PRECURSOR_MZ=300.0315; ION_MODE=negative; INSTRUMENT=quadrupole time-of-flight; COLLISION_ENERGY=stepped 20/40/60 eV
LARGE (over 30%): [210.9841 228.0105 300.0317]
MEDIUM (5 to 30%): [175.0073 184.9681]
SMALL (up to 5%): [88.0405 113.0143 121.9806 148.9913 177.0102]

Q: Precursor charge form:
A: [M-H]-
Q: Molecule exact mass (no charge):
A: 301.0385
Q: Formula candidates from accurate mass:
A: C12H13Cl2N3O2 (+1.0 ppm), C16H9F2NOS (+4.9 ppm), C7H12F5NO4S (-6.5 ppm), C15H11NO4S (-7.0 ppm), C12H16NO2PS2 (+9.2 ppm); 56 CHNOPSFCl formulas within 10 ppm
Q: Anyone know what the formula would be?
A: C12H13Cl2N3O2
Q: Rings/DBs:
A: 7
Q: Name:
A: N-[1-(5,6-dichloro-1H-1,3-benzodiazol-2-yl)ethyl]-2-methoxyacetamide
Q: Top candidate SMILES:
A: COCC(=O)NC(C)c1nc2cc(Cl)c(Cl)cc2[nH]1
